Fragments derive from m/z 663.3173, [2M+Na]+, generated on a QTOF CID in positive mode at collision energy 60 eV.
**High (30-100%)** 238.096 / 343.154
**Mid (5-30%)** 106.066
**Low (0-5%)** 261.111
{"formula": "C19H20N4O", "fragments": "343.154 C19H20N4NaO+, 261.111 C14H14N4Na+, 238.096 C12H13N3NaO+, 106.066 C7H8N+", "name": "2-cyclopropyl-N-{1-[2-(pyridin-2-yl)ethyl]-1H-1,3-benzodiazol-2-yl}acetamide", "smiles": "O=C(CC1CC1)Nc1nc2ccccc2n1CCc1ccccn1"}
